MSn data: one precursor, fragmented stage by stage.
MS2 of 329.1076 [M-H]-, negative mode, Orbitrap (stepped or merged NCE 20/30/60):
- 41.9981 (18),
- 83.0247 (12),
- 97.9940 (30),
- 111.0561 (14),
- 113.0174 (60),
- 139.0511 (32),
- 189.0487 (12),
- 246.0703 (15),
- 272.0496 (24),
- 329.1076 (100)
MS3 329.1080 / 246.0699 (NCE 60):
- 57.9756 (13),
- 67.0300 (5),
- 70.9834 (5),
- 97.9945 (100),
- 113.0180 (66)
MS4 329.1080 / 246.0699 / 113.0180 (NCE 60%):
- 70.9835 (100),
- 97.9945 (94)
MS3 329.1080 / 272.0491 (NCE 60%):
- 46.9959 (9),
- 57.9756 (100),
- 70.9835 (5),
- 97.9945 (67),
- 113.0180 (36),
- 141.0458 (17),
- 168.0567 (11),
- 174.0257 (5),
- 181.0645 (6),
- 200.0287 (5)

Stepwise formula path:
C16H17N4O2S-, minus C4H5NO gives C12H12N3OS-, minus C8H7NO gives C4H5N2S-
C16H17N4O2S-, minus C3H7N gives C13H10N3O2S-
1. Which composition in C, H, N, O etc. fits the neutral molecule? C16H18N4O2S
2. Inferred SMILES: C=CCNC(=O)CNC(=O)c1cccc(-n2ccnc2SC)c1
